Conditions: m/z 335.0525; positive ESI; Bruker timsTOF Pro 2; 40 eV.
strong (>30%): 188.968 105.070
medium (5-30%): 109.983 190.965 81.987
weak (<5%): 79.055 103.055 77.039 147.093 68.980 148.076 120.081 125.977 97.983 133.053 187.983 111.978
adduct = [M+H]+
neutral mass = 334.0446
formula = C15H14N2O3S2
fragments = 105.070 C8H9+; 103.055 C8H7+; 81.987 C4H2S+; 79.055 C6H7+; 77.039 C6H5+
diagnostic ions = 77.039 = phenyl
smiles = Cc1cccc(Cc2noc(-c3csc(S(C)(=O)=O)c3)n2)c1
